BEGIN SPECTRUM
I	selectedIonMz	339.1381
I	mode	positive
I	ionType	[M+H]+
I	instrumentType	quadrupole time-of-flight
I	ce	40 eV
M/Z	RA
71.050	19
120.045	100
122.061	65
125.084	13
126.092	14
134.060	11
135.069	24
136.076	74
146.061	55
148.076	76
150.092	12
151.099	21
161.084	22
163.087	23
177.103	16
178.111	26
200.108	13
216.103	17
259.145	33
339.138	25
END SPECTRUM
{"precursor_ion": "C16H23N2O4S+", "formula": "C16H22N2O4S", "groups": "amide; sulfone; phenol; aniline nitrogen; benzene ring; piperazine", "smiles": "CS(=O)(=O)C1(C(=O)N2CCN(c3ccccc3O)CC2)CCC1"}
